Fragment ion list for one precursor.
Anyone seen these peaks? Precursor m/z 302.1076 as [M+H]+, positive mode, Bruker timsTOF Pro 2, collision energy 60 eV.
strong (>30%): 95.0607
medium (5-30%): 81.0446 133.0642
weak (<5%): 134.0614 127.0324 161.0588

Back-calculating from [M+H]+, 302.1076 - 1.0073 yields a neutral mass of 301.1003 Da.
Entry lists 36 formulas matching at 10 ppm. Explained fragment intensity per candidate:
C8H14F3N5O4 +1.8 ppm, 100%
C14H15N5OS +2.0 ppm, 100%
C11H13F2N5O3 +5.6 ppm, 100%
C14H15N5OS and C8H14F3N5O4 tie on the fragments. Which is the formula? C14H15N5OS (+2.0 ppm, RDBE 10).
Assigned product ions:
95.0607 C5H7N2+, loss of C9H9N3OS
81.0446 C4H5N2+, loss of C10H11N3OS
Annotation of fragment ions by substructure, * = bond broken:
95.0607 *Cc1nccn1C
81.0446 *c1nccn1C
It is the C14H15N5OS compound drawn as COc1ccc(-c2nnc(SCc3nccn3C)[nH]2)cc1.
